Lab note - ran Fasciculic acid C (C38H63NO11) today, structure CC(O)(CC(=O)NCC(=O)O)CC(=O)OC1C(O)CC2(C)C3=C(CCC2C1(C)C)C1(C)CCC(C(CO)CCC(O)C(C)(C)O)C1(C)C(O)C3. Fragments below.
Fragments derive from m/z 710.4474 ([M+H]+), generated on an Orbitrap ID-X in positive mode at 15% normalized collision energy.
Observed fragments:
202.0715 (9, C8H12NO5+), 220.0822 (100, C8H14NO6+), 419.3316 (5), 437.3423 (9, C30H45O2+), 455.3525 (5, C30H47O3+)
